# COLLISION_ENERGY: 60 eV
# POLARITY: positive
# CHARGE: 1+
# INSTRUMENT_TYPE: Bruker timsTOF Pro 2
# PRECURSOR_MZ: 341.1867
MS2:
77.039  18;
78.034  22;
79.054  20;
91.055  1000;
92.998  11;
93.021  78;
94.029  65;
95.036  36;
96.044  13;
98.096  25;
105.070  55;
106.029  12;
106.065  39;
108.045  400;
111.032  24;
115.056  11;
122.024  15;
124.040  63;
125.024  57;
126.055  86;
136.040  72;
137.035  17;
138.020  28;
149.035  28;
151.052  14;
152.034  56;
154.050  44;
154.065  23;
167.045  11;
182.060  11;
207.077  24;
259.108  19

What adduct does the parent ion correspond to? [M+H]+
Q: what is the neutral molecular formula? C20H24N2O3
Tentative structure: COc1cc(=O)[nH]cc1C(=O)N(Cc1ccccc1)C1CCCCC1
